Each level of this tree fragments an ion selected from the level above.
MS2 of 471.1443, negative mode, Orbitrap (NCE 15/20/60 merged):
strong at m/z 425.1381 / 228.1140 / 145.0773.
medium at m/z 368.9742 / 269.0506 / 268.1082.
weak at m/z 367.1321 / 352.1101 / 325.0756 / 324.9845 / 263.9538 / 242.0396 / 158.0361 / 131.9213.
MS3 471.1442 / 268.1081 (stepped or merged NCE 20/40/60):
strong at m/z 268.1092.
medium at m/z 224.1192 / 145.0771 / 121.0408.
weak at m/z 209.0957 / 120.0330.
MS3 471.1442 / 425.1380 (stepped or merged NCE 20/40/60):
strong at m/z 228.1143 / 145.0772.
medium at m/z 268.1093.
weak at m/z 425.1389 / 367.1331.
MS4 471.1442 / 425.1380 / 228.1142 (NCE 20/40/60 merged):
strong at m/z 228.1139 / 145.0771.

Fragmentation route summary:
C23H24ClN4O5-, minus C8H10ClNO3 gives C15H14N3O2-
C23H24ClN4O5-, minus CH2O2 gives C22H22ClN4O3-, minus C9H8ClNO2 gives C13H14N3O-
- Precursor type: [M+HCOO]-
- Identify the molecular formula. C22H23ClN4O3
- Candidate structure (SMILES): N(c1cc(C)cc(C)c1)c1nc(C)cc(=O)n1CC(=O)Nc1ccc(OC)c(Cl)c1
